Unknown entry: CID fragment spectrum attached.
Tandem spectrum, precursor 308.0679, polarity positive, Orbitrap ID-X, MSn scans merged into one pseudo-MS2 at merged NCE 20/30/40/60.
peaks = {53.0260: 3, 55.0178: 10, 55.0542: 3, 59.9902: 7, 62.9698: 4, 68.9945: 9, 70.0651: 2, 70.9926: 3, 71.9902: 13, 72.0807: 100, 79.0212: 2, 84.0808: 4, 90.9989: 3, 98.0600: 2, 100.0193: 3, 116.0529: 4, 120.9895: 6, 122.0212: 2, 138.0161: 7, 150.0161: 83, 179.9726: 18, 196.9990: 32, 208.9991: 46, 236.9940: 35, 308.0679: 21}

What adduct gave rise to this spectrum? [M+H]+. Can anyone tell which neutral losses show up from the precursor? C4H9N (pyrrolidine) to 236.9940. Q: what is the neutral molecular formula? C11H12F3N3O2S. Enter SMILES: O=C(CSc1nc(=O)cc(C(F)(F)F)[nH]1)N1CCCC1.
